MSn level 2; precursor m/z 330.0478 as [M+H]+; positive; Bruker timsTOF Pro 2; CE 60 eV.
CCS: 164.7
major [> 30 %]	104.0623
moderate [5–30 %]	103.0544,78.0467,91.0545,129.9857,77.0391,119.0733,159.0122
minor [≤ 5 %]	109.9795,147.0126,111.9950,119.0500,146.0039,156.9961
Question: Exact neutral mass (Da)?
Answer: 329.0401
Question: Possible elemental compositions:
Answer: C13H13ClFN3O2S (+1.3 ppm), C12H18Cl2FNO2S (-4.3 ppm), C7H13F5N3O2PS (+5.8 ppm), C10H13F2NO7S (+7.4 ppm), C11H12ClF4N3S (+8.7 ppm); 88 CHNOPSFCl formulas within 10 ppm
Question: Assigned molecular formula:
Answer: C13H13ClFN3O2S
Question: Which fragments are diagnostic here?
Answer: 91.0545 = benzyl/tropylium; 77.0391 = phenyl
Question: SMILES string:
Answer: NS(=O)(=O)Cc1ccc(CNc2ncc(Cl)cc2F)cc1
